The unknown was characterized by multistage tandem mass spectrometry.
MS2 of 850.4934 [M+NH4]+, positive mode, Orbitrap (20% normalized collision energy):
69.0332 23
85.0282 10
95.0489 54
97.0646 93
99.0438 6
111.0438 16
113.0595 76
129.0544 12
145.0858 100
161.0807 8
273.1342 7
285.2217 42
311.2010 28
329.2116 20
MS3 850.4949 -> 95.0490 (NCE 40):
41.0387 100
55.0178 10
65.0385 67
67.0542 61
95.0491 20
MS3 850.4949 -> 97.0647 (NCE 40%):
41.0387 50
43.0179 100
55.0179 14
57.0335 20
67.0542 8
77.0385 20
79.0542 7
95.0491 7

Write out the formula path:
C45H72NO14+ -(C39H65NO13)-> C6H7O+
C45H72NO14+ -(C39H63NO13)-> C6H9O+
{"formula": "C45H68O14", "class": "Steroid esters", "smiles": "CC=C(C)C(=O)OC1C2C3(C)CCC(OC4CC(OC)C(OC5OC(C)C(O)C(OC)C5O)C(C)O4)CC3CCC23OC32CCC(C(C)=O)C2(C)C1OC(=O)C(C)=CC", "name": "Marsdenoside B", "main_family": "Apocynaceae"}
